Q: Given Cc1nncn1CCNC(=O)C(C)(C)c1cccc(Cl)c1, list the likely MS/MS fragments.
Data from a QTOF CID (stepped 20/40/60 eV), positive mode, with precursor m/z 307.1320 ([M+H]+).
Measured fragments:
125.016(0.25) C7H6Cl+
153.048(0.19) C9H10Cl+
209.061(0.03)
224.084(1.00) C12H15ClNO+
307.133(0.05) C15H20ClN4O+
